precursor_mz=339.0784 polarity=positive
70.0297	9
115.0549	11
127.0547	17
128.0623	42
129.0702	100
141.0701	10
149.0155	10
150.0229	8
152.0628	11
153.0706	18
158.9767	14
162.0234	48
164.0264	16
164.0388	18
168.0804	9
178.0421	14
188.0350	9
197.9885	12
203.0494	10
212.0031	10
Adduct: [M+H]+
Formula: C15H16Cl2N4O
Smiles: CCn1nncc1C(=O)N1CCc2cc(Cl)c(Cl)cc2C1C
Instrument: Bruker timsTOF Pro 2
Collision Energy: 60 eV
Ccs: 181.8
